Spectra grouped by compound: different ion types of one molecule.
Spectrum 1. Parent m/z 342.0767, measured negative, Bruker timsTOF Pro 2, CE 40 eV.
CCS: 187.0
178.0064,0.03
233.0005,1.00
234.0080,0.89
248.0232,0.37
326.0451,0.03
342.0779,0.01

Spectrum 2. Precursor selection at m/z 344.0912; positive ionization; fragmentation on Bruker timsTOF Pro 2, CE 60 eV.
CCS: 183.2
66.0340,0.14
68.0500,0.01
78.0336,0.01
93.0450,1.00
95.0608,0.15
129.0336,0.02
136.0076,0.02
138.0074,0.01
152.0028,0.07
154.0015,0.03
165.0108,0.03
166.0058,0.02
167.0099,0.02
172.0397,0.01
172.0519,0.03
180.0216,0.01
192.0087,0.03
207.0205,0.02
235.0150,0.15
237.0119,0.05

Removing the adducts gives 343.0840 from 342.0767 as [M-H]-, 343.0839 from 344.0912 as [M+H]+.
FORMULA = C16H14ClN5O2
FRAGMENTS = from the [M-H]- precursor, 248.0232 C11H7ClN3O2-; 234.0080 C10H5ClN3O2-; 233.0005 C10H4ClN3O2-
SMILES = c1(C)nccc(C(=O)Nc2cc(-c3cc(Cl)ccc3OC)n[nH]2)n1
